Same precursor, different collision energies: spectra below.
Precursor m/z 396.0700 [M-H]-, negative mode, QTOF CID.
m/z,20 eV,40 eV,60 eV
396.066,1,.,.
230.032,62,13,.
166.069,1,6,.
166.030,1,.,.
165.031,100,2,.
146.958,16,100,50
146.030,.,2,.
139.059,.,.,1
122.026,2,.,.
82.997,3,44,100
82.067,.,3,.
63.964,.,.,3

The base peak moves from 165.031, C7H5N2O3-, at the lowest energy to 82.997, C4H3S-, at the highest.
1. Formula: C16H19N3O5S2
2. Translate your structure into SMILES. c1(CNC(=O)c2sccc2S(=O)(=O)N2CCCCC2)ccc(C(N)=O)o1
3. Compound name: 5-({[3-(piperidine-1-sulfonyl)thiophen-2-yl]formamido}methyl)furan-2-carboxamide
